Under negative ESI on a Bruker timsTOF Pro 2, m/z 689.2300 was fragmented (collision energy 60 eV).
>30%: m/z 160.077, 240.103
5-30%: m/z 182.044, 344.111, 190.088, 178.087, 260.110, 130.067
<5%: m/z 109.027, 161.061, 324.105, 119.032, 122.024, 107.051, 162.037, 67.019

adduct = [2M-H]-
formula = C16H18F3NO4
fragments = 240.103 C15H14NO2-; 182.044 C6H7F3NO2-; 160.077 C10H10NO-
smiles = COc1cccc(CCC(=O)N2CC(C(=O)O)C(C(F)(F)F)C2)c1
name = (3S,4S)-1-[3-(3-methoxyphenyl)propanoyl]-4-(trifluoromethyl)pyrrolidine-3-carboxylic acid
